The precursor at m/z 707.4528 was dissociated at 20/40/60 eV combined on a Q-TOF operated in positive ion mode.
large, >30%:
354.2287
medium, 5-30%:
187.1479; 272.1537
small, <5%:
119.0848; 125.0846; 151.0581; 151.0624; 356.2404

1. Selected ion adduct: [2M+H]+
2. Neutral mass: 353.2216
3. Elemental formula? C20H27N5O
4. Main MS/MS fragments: 354.2287 C20H28N5O+, 187.1479 C14H19+
5. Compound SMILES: O=C(NCCc1ccc(C2CCCCC2)cc1)N1CCn2ncnc2C1
